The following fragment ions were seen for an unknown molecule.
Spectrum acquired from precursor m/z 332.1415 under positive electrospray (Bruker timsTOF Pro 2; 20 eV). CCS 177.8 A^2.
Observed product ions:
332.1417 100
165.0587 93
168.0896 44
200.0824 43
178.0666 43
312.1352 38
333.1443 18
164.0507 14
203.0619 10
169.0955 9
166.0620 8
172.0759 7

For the [M+H]+ case the neutral comes to 332.1415 - 1.0073 = 331.1342 Da.
Mass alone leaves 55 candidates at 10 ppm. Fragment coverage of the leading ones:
C10H18FN9OS +1.0 ppm, 95%
C8H20F2N7O3P +2.7 ppm, 95%
C17H18FN3O3 +3.0 ppm, 95%
Tie-break: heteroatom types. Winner C17H18FN3O3 (+3.0 ppm, RDBE 10); runner-up C10H18FN9OS needs more element kinds.
Proposed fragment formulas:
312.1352 C17H18N3O3+, loss of hydrogen fluoride (FH)
178.0666 C10H9FNO+, loss of C7H10N2O2
168.0896 C8H12N2O2+, loss of C9H7FNO
165.0587 C9H8FNO+, loss of C8H11N2O2
164.0507 C9H7FNO+, loss of C8H12N2O2
Correct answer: Cc1cc2c(F)c(OCc3nnc(C4CCCOC4)o3)ccc2[nH]1 with formula C17H18FN3O3
